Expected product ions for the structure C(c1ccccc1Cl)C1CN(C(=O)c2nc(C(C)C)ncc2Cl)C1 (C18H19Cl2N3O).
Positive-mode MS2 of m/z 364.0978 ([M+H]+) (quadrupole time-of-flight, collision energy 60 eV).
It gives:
- 5-30%: 155.037, 89.039, 127.055, 156.045, 99.000
- above 30% of base peak: 125.016, 112.991, 129.070, 85.980, 130.078, 128.063, 115.055
Ion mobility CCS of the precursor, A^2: 179.8
